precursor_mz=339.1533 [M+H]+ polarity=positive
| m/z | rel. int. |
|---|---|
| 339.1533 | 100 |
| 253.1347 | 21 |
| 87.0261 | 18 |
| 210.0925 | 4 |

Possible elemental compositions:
C17H23FN2O2S (-1.2 ppm), C12H24ClFN6S (+1.3 ppm), C18H27O2PS (-2.7 ppm), C12H18N8O4 (+2.7 ppm), C25H19F (-3.1 ppm); 23 CHNOPSFCl formulas within 5 ppm
What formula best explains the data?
C17H23FN2O2S
Any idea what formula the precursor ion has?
C17H24FN2O2S+
Formula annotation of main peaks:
253.1347 C13H18FN2O2+; 210.0925 C11H13FNO2+; 87.0261 C4H7S+
Assign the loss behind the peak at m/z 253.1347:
C4H6S
Number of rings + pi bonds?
7
Resolved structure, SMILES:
C(Oc1ccccc1F)C(=O)N1CCCN(C2CCSC2)CC1
Instrument:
Orbitrap ID-X
Energy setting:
20% (normalized)
